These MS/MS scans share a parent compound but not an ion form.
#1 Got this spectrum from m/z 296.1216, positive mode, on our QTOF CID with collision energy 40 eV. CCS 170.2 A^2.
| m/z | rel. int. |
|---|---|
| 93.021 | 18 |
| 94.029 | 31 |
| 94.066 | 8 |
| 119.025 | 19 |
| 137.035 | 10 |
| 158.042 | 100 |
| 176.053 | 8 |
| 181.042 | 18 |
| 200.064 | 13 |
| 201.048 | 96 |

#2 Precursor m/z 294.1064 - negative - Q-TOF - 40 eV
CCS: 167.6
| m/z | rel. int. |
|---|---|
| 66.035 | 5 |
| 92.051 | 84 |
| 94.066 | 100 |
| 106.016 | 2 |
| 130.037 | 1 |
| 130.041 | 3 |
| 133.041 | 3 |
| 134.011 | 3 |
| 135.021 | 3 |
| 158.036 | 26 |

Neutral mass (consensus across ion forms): 295.1143 from 296.1216 as [M+H]+, 295.1137 from 294.1064 as [M-H]-
{"formula": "C14H15F2N3O2", "fragments": "from the [M+H]+ precursor, 201.048 C8H7F2N2O2+; 181.042 C8H6FN2O2+; 158.042 C7H6F2NO+; 94.029 C5H4NO+; 93.021 C5H3NO+", "smiles": "N#CC1(C(=O)Nc2cccc(OCC(F)F)n2)CCCC1"}
